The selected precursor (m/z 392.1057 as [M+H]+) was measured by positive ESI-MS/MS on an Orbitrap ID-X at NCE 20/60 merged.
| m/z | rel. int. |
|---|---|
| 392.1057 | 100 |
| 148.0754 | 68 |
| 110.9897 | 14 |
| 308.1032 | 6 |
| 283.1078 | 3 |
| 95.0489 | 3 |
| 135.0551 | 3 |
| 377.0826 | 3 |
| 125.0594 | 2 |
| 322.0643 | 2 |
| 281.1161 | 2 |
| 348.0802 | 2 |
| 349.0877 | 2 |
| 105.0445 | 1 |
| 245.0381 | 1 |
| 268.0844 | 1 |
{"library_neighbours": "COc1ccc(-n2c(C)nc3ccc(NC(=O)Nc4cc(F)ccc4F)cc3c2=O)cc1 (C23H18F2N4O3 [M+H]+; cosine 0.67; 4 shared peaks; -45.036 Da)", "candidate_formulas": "C21H17N3O3S (-1.6 ppm), C12H16F2N7O4P (+3.8 ppm), C17H19ClN5O2P (+4.9 ppm); 79 CHNOPSFCl formulas within 5 ppm", "formula": "C21H17N3O3S", "precursor_ion": "C21H18N3O3S+", "fragments": "308.1032 C17H14N3O3+, 110.9897 C5H3OS+, 95.0489 C6H7O+", "smiles": "COc1ccc(-n2c(C)nc3ccc(NC(=O)c4cccs4)cc3c2=O)cc1"}
